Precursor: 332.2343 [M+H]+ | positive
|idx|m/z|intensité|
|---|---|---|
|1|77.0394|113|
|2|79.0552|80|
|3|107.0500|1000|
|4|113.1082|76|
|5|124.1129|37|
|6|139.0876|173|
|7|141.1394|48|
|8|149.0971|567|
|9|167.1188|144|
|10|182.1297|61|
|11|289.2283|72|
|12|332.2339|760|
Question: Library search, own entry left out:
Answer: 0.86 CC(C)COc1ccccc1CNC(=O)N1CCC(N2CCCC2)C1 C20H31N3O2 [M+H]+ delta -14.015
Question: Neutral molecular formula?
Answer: C19H29N3O2
Question: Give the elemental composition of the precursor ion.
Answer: C19H30N3O2+
Question: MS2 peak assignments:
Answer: 182.1297 C9H16N3O+, 167.1188 C9H15N2O+, 149.0971 C10H13O+, 139.0876 C7H11N2O+, 113.1082 C6H13N2+, 107.0500 C7H7O+, 79.0552 C6H7+, 77.0394 C6H5+
Question: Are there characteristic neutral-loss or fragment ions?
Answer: 77.0394 = phenyl
Question: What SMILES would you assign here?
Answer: CC(C)Oc1ccccc1CNC(=O)N1CCC(N2CCCC2)C1
Question: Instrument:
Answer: Bruker timsTOF Pro 2
Question: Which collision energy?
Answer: stepped 20/40/60 eV
Question: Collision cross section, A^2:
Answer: 176.3
